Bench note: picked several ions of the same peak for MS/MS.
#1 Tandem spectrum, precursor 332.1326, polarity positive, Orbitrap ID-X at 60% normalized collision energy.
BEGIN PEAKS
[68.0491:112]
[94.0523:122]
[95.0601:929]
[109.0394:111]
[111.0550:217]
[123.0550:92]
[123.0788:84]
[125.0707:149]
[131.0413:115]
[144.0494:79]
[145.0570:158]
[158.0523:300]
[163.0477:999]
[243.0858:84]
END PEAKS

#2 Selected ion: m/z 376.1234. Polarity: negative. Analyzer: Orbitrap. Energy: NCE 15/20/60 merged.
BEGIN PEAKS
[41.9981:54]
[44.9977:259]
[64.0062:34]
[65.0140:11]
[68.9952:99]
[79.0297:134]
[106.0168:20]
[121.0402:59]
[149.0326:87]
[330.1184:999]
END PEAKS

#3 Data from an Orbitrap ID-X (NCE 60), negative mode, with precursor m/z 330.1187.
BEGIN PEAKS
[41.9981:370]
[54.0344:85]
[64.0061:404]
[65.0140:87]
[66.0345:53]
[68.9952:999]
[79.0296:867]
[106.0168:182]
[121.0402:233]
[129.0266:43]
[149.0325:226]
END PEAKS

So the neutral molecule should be 331.1253 from 332.1326 as [M+H]+; 331.1252 from 376.1234 as [M+HCOO]-; 331.1260 from 330.1187 as [M-H]-.
1. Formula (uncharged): C13H16F3N5O2
2. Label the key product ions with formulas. from the [M-H]- precursor, 121.0402 C6H5N2O-; 79.0296 C4H3N2-; 68.9952 CF3-; 64.0061 C3N2-; 41.9981 CNO-
3. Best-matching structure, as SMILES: COC(C(=O)NCc1cc(C(F)(F)F)nn1C)c1cnn(C)c1
